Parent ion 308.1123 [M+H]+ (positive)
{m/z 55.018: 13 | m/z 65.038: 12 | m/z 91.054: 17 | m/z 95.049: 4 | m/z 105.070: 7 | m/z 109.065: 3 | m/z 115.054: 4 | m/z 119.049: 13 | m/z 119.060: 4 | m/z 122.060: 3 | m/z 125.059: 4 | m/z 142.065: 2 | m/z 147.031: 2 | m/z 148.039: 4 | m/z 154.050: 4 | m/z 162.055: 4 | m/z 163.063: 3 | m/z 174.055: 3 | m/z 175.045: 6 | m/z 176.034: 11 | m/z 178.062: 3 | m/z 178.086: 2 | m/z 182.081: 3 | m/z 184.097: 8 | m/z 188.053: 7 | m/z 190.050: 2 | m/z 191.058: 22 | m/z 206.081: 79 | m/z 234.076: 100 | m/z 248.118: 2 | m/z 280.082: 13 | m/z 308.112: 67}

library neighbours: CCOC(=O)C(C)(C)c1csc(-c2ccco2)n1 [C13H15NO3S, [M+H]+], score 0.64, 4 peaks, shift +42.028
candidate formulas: C11H21F4NS2 (-0.4 ppm), C8H20ClF2N5OS (+1.7 ppm), C15H17NO6 (-1.8 ppm), C7H19ClFN5O5 (-2.8 ppm); 17 CHNOPSFCl formulas within 5 ppm
formula: C15H17NO6
precursor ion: C15H18NO6+
groups: ester; methoxy; benzene ring
smiles: c1c(-c2c(OC)cc(OC)cc2OC)noc1C(=O)OCC
instrument: Orbitrap ID-X, MSn scans merged into one pseudo-MS2
collision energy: NCE 20/30/40/45/60 merged
